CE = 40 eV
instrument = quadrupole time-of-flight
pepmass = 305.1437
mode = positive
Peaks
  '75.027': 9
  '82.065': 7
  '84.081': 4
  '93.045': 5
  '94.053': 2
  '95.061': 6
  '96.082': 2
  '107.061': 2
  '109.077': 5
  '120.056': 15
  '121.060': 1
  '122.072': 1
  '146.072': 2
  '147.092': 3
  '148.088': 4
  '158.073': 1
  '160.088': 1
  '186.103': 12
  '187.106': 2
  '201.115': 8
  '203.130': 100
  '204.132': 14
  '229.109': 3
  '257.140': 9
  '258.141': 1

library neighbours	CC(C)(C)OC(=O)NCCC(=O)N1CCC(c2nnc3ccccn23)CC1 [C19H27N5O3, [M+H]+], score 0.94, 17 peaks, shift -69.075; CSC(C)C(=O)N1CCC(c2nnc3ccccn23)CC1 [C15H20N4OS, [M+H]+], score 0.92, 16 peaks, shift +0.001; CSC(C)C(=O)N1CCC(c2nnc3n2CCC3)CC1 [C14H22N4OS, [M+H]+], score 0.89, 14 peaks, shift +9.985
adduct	[M+H]+
formula	C15H20N4OS
fragments	257.140 C14H17N4O+, 203.130 C11H15N4+, 201.115 C11H13N4+, 186.103 C11H12N3+, 120.056 C6H6N3+, 84.081 C5H10N+, 82.065 C5H8N+, 75.027 C3H7S+
smiles	CSCCC(=O)N1CCC(c2nnc3ccccn23)CC1
